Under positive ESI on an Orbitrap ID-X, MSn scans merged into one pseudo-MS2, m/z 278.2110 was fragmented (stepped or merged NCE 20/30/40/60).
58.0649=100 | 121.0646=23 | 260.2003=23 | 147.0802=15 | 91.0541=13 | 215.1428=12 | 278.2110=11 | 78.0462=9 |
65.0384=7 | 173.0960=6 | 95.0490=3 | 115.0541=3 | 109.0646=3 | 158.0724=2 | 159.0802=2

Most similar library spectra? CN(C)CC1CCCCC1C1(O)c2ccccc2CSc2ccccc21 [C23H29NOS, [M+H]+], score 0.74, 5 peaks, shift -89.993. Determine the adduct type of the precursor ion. [M+H]+. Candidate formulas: C12H28ClN5 (+1.4 ppm), C17H27NO2 (-1.6 ppm), C10H24FN7O (+3.9 ppm), C10H27N7S (-4.1 ppm). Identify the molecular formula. C17H27NO2. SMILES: COc1ccc(C(CN(C)C)C2(O)CCCCC2)cc1. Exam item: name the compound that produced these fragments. venlafaxine.
